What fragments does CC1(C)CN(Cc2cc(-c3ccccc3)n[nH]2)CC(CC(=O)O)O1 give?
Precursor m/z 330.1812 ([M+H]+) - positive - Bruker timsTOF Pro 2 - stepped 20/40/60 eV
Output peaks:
<mz>157.077 330.183 128.063 174.113 127.055 129.070 211.124 84.082</mz>
<rel>100 92 52 22 21 20 8 4</rel>
<annotation>"C10H9N2+" "C18H24N3O3+" "" "C8H16NO3+" "" "" "C14H15N2+" "C5H10N+"</annotation>
